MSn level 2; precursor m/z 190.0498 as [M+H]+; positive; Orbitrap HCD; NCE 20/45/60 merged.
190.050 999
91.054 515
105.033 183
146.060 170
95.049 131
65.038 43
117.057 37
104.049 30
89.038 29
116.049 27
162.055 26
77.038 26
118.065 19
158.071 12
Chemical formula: C10H7NO3
Candidate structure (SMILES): O=C(O)c1cnc(-c2ccccc2)o1
